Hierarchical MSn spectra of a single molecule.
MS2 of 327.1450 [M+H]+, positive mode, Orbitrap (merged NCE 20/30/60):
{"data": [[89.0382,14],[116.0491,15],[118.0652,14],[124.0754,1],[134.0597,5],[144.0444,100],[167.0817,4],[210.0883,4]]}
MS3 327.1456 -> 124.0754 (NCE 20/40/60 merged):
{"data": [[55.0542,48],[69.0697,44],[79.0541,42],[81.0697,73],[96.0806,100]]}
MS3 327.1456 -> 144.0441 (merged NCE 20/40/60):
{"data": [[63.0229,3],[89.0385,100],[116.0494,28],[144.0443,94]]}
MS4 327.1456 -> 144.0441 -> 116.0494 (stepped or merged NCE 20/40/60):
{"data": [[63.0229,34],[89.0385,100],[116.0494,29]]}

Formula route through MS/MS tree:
C17H19N4O3+ -(C10H9N3O2)-> C7H10NO+
C17H19N4O3+ -(C8H13N3O2)-> C9H6NO+ -(CO)-> C8H6N+
Top-ranked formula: C17H18N4O3. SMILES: c1c(C(=O)NC2CCCCC23NC(=O)NC3=O)[nH]c2ccccc12.
